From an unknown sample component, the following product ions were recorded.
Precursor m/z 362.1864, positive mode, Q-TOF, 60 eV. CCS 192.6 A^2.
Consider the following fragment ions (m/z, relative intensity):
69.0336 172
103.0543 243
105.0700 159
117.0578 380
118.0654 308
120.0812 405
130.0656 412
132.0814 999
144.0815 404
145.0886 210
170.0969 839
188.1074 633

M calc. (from [M+H]+): 362.1864 - 1.0073 = 361.1791 Da
Got 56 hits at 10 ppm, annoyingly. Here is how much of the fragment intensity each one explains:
C22H23N3O2 +0.3 ppm, 100%
C19H24FN3O3 -2.9 ppm, 100%
C20H28NO3P -4.3 ppm, 100%
Fragment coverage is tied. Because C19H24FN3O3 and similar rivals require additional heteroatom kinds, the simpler C22H23N3O2 is chosen (+0.3 ppm; RDBE 13).
Major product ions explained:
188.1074 C12H14NO+, loss of C10H10N2O
170.0969 C12H12N+, loss of C10H12N2O2
144.0815 C10H10N+, loss of C12H14N2O2
132.0814 C9H10N+, loss of C13H14N2O2
130.0656 C9H8N+, loss of C13H16N2O2
120.0812 C8H10N+, loss of C14H14N2O2
118.0654 C8H8N+, loss of C14H16N2O2
117.0578 C8H7N+, loss of C14H17N2O2
103.0543 C8H7+, loss of C14H17N3O2
Fragment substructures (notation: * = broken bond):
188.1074 *C(C)c1cccc(N2CCCC2=O)c1
132.0814 *c1cc2cc(C)ccc2[nH]1
130.0656 *c1cc2cc(C)ccc2[nH]1
120.0812 *NC(C)c1cccc(*)c1
The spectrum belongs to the C22H23N3O2 compound Cc1ccc2[nH]c(C(=O)NC(C)c3cccc(N4CCCC4=O)c3)cc2c1.
